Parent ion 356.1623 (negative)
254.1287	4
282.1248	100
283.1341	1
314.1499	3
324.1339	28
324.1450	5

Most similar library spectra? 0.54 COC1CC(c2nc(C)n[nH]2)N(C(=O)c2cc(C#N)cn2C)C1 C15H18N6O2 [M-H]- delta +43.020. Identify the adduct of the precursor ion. [M+HCOO]-. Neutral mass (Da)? 311.1634. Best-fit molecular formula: C18H21N3O2. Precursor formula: C19H22N3O4-. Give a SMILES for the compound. C(=O)(NC1CC(c2ccccc2)C1)c1c(NC(C)=O)c[nH]c1C. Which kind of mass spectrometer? Bruker timsTOF Pro 2. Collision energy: 20 eV. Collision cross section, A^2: 194.0.
